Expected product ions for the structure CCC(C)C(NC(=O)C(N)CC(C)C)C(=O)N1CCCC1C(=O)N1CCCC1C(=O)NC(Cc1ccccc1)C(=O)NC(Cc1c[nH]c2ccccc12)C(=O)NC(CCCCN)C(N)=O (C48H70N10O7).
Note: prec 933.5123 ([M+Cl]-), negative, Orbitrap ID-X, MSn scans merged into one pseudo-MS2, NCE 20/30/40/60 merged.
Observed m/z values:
over 30%: 146.0602 / 166.0978 / 313.1663
5 to 30%: 41.9983 [CNO-] / 113.0713 / 170.0928 / 181.1083 / 183.1237 / 201.1347 / 209.1031 / 225.1608 [C12H21N2O2-] / 330.1927 / 331.1768 / 460.2345
